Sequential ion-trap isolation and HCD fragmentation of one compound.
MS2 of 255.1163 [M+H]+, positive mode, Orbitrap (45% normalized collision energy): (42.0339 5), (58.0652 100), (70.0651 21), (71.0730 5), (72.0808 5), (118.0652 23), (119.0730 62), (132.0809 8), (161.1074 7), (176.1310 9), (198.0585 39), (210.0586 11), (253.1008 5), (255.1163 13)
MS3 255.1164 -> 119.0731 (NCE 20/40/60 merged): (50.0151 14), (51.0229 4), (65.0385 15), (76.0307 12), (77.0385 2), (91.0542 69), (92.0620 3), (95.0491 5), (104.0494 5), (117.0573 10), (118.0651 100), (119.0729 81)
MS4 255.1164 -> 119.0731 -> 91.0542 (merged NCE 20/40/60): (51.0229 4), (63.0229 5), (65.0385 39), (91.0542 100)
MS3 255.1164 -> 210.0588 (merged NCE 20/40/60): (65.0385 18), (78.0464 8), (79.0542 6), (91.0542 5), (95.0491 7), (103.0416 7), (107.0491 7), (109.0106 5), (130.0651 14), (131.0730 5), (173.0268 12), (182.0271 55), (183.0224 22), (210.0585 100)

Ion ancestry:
C12H19N2O2S+ -(C4H10NO2S)-> C8H9N+ -(CH2N)-> C7H7+
C12H19N2O2S+ -(C2H7N)-> C10H12NO2S+
Candidate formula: C12H18N2O2S. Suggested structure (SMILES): C1CN(c2ccc(S(C)(=O)=O)cc2)CCN1C.
